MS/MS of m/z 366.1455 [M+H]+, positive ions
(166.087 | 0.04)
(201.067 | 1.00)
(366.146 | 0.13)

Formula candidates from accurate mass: C12H21ClFN7O3 (+1.0 ppm), C20H19N3O4 (+1.8 ppm), C18H21F2N3OS (+2.4 ppm), C16H21FN5O2P (-9.5 ppm); 88 CHNOPSFCl formulas within 10 ppm. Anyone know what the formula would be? C20H19N3O4. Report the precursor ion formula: C20H20N3O4+. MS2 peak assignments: 201.067 C11H9N2O2+; 166.087 C9H12NO2+. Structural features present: amide; benzene ring; pyrimidine. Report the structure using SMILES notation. O=C(CCc1nc2ccccc2c(=O)[nH]1)Nc1ccc2c(c1)OCCCO2. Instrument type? Bruker timsTOF Pro 2. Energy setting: 20 eV. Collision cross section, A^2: 193.7.
